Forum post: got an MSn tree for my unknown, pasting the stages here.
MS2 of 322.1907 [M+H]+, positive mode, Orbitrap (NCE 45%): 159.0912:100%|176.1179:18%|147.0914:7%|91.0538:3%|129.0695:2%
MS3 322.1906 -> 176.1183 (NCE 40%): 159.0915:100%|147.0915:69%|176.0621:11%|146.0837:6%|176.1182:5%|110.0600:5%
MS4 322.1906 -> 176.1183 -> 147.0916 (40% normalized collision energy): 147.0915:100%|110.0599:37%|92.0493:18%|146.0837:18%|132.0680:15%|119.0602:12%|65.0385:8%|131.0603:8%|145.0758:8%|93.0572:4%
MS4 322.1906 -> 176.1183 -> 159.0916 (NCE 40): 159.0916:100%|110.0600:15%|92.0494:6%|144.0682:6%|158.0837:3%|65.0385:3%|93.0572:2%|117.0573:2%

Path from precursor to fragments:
C20H24N3O+ -(C10H10O)-> C10H14N3+ -(CH3N)-> C9H11N2+
C20H24N3O+ -(C10H10O)-> C10H14N3+ -(H3N)-> C10H11N2+
Based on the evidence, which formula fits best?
C20H23N3O
Identify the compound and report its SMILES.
C(CC(=O)NCCc1cn2cccc(C)c2n1)Cc1ccccc1
